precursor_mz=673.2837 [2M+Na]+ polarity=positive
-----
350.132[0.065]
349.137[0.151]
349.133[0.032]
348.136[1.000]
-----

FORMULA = C15H23N3O3S
INSTRUMENT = Bruker timsTOF Pro 2
COLLISION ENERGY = 20 eV
CCS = 253.4
